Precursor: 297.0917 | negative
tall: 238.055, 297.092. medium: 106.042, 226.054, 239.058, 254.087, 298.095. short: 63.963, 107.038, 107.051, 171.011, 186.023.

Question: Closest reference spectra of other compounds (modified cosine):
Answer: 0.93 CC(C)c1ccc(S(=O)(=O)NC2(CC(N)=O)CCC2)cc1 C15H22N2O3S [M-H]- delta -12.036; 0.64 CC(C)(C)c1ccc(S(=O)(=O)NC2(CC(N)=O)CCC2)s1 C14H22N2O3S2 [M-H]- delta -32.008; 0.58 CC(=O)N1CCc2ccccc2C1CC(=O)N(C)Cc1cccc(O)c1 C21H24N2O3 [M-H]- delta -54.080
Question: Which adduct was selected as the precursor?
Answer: [M-H]-
Question: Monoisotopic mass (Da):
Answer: 298.0987
Question: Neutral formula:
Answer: C13H18N2O4S
Question: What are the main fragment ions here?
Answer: 254.087 C12H16NO3S-, 238.055 C11H12NO3S-, 226.054 C10H12NO3S-, 186.023 C7H8NO3S-, 106.042 C7H6O-
Question: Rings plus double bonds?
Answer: 6
Question: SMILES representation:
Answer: COc1ccc(S(=O)(=O)NC2(CC(N)=O)CCC2)cc1
Question: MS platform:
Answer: Bruker timsTOF Pro 2
Question: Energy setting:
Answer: 20/40/60 eV combined
Question: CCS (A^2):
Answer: 168.5
